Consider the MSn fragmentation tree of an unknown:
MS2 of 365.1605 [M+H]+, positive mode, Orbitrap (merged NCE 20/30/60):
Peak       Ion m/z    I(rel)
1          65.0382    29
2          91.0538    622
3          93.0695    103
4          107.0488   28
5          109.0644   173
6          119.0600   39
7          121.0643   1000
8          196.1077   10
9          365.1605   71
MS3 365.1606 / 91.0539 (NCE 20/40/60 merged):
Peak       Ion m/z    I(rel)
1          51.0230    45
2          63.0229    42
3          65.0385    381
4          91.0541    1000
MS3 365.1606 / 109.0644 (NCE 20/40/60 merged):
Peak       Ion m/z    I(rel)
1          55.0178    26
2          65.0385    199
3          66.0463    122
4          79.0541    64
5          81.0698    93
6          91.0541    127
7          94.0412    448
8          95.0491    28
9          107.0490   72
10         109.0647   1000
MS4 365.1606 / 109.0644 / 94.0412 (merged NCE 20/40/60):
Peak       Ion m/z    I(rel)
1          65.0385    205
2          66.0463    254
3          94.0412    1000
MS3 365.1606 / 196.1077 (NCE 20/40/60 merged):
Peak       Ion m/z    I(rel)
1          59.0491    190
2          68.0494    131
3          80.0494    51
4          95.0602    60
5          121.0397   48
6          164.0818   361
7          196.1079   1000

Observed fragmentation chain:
C20H21N4O3+, minus C13H14N4O3 gives C7H7+
C20H21N4O3+, minus C13H12N4O2 gives C7H9O+, minus CH3 gives C6H6O+
1. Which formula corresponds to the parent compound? C20H20N4O3
2. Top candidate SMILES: COc1ccccc1Cn1cnc2cc(C(=O)N3CCNC(=O)C3)ccc21
3. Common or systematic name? 4-{1-[(2-methoxyphenyl)methyl]-1H-1,3-benzodiazole-5-carbonyl}piperazin-2-one
